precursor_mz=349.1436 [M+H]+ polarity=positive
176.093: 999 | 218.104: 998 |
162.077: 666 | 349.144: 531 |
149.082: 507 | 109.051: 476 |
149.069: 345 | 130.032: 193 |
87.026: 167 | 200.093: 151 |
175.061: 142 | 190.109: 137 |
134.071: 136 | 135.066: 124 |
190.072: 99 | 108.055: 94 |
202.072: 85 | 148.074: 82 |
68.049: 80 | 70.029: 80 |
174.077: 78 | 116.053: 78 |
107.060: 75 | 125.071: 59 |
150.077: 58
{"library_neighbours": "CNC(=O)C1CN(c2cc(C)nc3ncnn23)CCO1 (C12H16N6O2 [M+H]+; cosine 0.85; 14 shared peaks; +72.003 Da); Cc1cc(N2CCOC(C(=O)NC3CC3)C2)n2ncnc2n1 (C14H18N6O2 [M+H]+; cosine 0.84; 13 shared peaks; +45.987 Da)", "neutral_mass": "348.1368", "formula": "C15H20N6O2S", "smiles": "Cc1cc(N2CCOC(C(=O)N3CCSCC3)C2)n2ncnc2n1", "instrument": "Orbitrap ID-X", "collision_energy": "60% (normalized)"}
